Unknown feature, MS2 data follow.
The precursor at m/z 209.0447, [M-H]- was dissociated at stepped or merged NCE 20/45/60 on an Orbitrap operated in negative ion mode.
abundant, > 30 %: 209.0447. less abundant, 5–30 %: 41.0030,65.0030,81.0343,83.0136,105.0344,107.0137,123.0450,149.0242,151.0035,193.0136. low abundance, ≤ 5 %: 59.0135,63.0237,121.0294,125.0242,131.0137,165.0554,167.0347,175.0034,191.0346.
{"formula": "C10H10O5", "rdbe": "6", "class": "Organic oxygen compounds > Organooxygen compounds > Carbonyl compounds", "groups": "ketone, phenol, benzene ring", "smiles": "CC(=O)c1c(O)cc(O)c(C(C)=O)c1O", "name": "2,4-Diacetylphloroglucinol", "main_genus": "Pseudomonas"}
